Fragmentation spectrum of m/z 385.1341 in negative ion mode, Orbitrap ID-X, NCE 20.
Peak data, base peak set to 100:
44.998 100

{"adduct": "[M+HCOO]-", "candidate_formulas": "C12H19F3N4O4 (+0.2 ppm), C18H20N4OS (+0.3 ppm), C19H26Cl2O (-0.5 ppm), C16H22FN2O3P (+2.0 ppm), C16H25N2O2PS (-4.5 ppm); 31 CHNOPSFCl formulas within 5 ppm", "formula": "C18H20N4OS", "precursor_ion": "C19H21N4O3S-", "smiles": "Cn1cc(-c2ccc(CCNC(=O)NCc3ccccc3)s2)cn1"}
